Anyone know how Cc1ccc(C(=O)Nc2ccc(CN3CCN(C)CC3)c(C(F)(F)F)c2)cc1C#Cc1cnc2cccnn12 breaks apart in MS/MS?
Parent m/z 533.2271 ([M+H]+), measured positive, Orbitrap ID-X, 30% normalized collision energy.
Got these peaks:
strong (>30%): 101.1070 260.0815
weak (<5%): 99.0913 433.1288
